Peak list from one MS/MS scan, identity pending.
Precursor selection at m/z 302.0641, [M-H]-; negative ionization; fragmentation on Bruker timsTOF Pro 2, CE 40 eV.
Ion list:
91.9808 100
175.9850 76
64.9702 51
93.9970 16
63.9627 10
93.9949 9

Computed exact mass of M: 303.0711. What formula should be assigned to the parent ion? C11H16N3O3S2-. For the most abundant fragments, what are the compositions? 175.9850 C5H6NO2S2-; 93.9970 CH4NO2S-; 91.9808 CH2NO2S-; 64.9702 HO2S-; 63.9627 O2S-. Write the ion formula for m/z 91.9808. CH2NO2S-. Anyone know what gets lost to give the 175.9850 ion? C6H10N2O. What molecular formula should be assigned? C11H17N3O3S2. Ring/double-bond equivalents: 5. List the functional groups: amide; primary amine; sulfonamide; pyrrolidine; thiophene. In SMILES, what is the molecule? CNS(=O)(=O)c1csc(C(=O)N2CCCC2CN)c1.
